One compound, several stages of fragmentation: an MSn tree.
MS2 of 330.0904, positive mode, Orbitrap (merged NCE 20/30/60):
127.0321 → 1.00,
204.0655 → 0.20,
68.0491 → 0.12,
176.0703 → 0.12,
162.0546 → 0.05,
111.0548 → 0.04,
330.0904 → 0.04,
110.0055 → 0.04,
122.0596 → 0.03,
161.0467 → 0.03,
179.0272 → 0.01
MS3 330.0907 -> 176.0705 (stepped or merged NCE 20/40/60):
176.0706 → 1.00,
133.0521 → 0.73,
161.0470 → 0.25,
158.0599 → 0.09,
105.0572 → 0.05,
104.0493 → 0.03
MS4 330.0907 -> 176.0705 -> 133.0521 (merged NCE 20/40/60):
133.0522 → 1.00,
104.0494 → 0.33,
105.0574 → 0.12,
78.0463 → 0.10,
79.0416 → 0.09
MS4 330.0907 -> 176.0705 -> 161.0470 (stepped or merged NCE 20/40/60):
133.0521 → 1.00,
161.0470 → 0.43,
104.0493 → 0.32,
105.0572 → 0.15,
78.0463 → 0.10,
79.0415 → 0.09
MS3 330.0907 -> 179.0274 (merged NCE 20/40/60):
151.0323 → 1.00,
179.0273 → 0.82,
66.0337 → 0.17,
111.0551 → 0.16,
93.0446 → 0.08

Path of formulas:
C16H16N3O3S+ -(C6H6N2OS)-> C10H10NO2+ -(C2H3O)-> C8H7NO+
C16H16N3O3S+ -(C6H6N2OS)-> C10H10NO2+ -(CH3)-> C9H7NO2+
C16H16N3O3S+ -(C8H9NO2)-> C8H7N2OS+
{"adduct": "[M+H]+", "formula": "C16H15N3O3S", "smiles": "COc1ccc(N2C(=O)CC(Sc3nccc(C)n3)C2=O)cc1"}
